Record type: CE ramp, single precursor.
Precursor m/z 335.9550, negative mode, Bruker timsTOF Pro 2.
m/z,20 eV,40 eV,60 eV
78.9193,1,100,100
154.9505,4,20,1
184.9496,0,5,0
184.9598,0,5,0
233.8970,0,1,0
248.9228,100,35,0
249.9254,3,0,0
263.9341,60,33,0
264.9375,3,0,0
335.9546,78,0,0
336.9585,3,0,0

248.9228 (C7H6BrO3S-) rules the low-energy spectrum, and 78.9193 (Br-) rules the high-energy one.
Q: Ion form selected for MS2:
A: [M-H]-
Q: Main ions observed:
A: 263.9341 C7H7BrNO3S-; 248.9228 C7H6BrO3S-; 154.9505 C6H4Br-; 78.9193 Br-
Q: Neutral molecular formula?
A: C10H12BrNO5S
Q: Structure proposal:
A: COc1ccc(S(=O)(=O)NC(C)C(=O)O)cc1Br
Q: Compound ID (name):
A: (2R)-2-(3-bromo-4-methoxybenzenesulfonamido)propanoic acid
